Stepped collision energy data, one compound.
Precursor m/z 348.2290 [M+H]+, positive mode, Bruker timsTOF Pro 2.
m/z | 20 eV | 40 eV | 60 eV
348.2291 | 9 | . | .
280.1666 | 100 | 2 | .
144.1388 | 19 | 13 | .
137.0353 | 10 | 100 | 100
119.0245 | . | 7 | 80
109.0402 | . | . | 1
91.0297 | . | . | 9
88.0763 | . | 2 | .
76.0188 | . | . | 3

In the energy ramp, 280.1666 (C14H22N3O3+) starts as the base peak and 137.0353 (C6H5N2O2+) ends as it.
Major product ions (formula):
280.1666 C14H22N3O3+; 144.1388 C8H18NO+; 137.0353 C6H5N2O2+; 119.0245 C6H3N2O+
Deduce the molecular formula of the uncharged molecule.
C19H29N3O3
Propose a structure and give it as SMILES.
CC(C)C1CN(C(=O)Nc2ccc(OC3CCCC3)nc2)CCCO1
State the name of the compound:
N-[6-(cyclopentyloxy)pyridin-3-yl]-2-(propan-2-yl)-1,4-oxazepane-4-carboxamide
